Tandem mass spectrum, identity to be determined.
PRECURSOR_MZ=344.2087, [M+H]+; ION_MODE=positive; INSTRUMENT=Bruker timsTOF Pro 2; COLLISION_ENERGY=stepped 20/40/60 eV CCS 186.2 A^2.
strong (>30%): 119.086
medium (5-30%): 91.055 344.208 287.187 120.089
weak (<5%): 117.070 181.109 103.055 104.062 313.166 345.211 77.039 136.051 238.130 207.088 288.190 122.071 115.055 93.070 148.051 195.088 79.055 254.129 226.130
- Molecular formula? C18H25N5O2
- What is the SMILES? CNC(=O)Cn1nc(NC(=O)N(C)Cc2c(C)cccc2C)cc1C
